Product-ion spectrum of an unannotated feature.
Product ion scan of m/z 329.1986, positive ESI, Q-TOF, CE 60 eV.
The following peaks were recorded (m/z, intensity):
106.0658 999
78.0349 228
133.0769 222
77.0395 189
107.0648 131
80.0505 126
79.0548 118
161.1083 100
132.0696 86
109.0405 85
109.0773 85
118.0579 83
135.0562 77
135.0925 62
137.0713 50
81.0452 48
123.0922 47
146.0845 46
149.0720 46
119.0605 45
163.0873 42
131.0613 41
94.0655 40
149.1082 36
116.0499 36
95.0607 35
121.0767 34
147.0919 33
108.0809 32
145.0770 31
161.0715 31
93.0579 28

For [M+H]+ the neutral molecule weighs 329.1986 - 1.0073 = 328.1913.
Mass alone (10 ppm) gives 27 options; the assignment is C18H24N4O2, error +4.3 ppm, RDBE 9.
Fragment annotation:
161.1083 C10H13N2+, loss of C8H12N2O2
135.0562 C7H7N2O+, loss of C11H18N2O
133.0769 C8H9N2+, loss of C10H16N2O2
132.0696 C8H8N2+, loss of C10H17N2O2
109.0773 C6H9N2+, loss of C12H16N2O2
106.0658 C7H8N+, loss of C11H17N3O2
80.0505 C5H6N+, loss of C13H19N3O2
78.0349 C5H4N+, loss of C13H21N3O2
77.0395 C6H5+, loss of C12H20N4O2
Confirmed: c1(C2CCOCC2)nn(CC)cc1C(=O)NC(C)c1cccnc1 (C18H24N4O2).
Record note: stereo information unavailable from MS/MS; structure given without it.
